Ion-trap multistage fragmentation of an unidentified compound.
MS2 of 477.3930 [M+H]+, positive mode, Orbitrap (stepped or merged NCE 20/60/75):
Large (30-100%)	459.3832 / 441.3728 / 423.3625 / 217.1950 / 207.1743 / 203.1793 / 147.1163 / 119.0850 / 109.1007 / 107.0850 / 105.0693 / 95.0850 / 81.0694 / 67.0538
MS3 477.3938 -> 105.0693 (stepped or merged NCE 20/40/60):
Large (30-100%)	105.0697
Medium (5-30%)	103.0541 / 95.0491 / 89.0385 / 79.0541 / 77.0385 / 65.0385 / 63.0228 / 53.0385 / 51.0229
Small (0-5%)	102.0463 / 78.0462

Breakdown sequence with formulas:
C30H53O4+ -(C22H44O4)-> C8H9+
{"formula": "C30H52O4", "np_class": "Terpenoids; Triterpenoids", "smiles": "C12(C)CCC(C(C)(O)CCC=C(C)C)C1C(O)CC1C3(C)CCC(O)C(C)(C)C3C(O)CC12C", "name": "Protopanaxatriol", "reported_from": "Panax ginseng"}
